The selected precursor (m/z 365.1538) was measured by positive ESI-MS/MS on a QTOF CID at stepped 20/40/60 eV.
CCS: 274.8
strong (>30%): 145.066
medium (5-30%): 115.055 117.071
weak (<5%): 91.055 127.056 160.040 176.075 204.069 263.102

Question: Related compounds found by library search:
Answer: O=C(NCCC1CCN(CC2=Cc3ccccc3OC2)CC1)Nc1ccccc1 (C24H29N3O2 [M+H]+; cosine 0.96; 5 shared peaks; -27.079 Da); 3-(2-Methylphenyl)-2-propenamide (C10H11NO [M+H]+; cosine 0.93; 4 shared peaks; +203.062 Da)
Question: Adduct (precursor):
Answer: [M+H]+
Question: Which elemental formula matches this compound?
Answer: C18H24N2O4S
Question: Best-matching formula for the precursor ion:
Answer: C18H25N2O4S+
Question: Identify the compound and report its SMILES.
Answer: CCS(=O)(=O)N1CCC(C(=O)NC(C)c2cc3ccccc3o2)CC1
